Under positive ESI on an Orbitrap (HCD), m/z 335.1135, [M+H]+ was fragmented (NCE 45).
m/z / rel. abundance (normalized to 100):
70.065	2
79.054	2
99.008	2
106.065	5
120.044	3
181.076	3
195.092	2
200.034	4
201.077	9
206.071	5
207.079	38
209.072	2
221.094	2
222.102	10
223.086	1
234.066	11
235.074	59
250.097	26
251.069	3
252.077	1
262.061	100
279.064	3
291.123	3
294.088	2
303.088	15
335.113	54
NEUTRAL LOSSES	CH4O (methanol) to 303.088; CO2 (carbon dioxide) to 291.123
FORMULA	C18H14N4O3
SMILES	COC(=O)c1ccc(Oc2nc3ccccc3n3c(C)nnc23)cc1
